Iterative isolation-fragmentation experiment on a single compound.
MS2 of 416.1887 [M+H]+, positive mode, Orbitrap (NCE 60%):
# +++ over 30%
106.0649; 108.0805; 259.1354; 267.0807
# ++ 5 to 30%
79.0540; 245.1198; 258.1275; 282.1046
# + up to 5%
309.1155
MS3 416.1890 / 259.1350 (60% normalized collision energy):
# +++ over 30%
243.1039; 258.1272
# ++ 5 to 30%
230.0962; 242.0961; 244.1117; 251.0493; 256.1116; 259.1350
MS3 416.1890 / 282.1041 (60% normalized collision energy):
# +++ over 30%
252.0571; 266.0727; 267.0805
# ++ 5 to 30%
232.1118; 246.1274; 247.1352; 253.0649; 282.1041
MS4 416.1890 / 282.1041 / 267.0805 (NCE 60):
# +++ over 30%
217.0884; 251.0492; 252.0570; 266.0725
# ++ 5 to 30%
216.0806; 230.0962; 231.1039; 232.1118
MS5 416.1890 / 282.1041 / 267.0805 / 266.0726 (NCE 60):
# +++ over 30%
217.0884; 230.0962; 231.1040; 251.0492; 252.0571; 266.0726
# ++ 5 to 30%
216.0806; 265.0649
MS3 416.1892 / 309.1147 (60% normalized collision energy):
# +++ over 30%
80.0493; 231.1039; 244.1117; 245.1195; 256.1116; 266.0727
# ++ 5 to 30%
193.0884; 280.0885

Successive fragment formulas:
C26H27ClN3+, minus C7H10ClN2 gives C19H17N+
C26H27ClN3+, minus C8H10N2 gives C18H17ClN+, minus CH3 gives C17H14ClN+, minus H gives C17H13ClN+
C26H27ClN3+, minus C7H9N gives C19H18ClN2+
Q: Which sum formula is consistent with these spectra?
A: C26H26ClN3
Q: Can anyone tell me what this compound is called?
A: Rupatadine
Q: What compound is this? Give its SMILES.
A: Cc1cncc(CN2CCC(=C3c4ccc(Cl)cc4CCc4cccnc43)CC2)c1
